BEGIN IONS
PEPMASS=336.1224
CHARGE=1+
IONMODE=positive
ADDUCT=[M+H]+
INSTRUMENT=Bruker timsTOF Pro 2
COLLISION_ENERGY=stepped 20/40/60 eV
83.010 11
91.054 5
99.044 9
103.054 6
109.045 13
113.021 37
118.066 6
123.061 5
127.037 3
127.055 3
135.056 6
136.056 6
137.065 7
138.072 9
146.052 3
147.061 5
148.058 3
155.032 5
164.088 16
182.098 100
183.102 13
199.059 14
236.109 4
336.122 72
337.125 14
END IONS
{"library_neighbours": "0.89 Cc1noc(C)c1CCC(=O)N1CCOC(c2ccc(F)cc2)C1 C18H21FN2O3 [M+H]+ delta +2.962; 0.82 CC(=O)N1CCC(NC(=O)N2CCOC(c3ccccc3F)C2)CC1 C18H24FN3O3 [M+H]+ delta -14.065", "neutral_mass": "335.1145", "formula": "C15H17F4NO3", "diagnostic_ions": "109.045 = fluorobenzyl", "smiles": "O=C(CCOCC(F)(F)F)N1CCOC(c2ccccc2F)C1", "name": "1-[2-(2-fluorophenyl)morpholin-4-yl]-3-(2,2,2-trifluoroethoxy)propan-1-one"}
